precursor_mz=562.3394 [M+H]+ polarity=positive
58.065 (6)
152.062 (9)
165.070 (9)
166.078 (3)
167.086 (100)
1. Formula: C32H43N5O4
2. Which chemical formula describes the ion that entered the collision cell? C32H44N5O4+
3. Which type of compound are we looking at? Organic acids and derivatives > Carboxylic acids and derivatives > Amino acids, peptides, and analogues
4. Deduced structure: CNC(C)C(=O)NC1CN(C(=O)CC(C)C)CCC2CCC(C(=O)NC(c3ccccc3)c3ccccc3)N2C1=O
5. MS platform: Orbitrap ID-X
6. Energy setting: 60% (normalized)
